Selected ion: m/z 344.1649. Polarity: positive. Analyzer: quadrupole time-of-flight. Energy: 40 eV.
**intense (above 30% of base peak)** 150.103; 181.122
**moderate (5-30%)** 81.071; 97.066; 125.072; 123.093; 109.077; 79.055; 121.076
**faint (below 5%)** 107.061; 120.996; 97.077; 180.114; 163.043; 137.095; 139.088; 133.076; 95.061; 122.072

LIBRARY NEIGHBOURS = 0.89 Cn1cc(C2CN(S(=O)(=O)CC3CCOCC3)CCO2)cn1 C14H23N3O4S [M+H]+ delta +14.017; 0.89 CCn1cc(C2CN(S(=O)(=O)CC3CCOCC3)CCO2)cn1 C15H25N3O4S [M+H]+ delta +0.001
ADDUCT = [M+H]+
NEUTRAL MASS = 343.1566
CANDIDATE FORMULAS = C15H25N3O4S (+3.0 ppm), C15H25F4NOS (-4.9 ppm), C17H23F2NO4 (-5.5 ppm); 50 CHNOPSFCl formulas within 10 ppm
FORMULA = C15H25N3O4S
GROUPS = sulfonamide, morpholine, pyrazole
SMILES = CCn1cc(C2CN(S(=O)(=O)CCC3CCCO3)CCO2)cn1
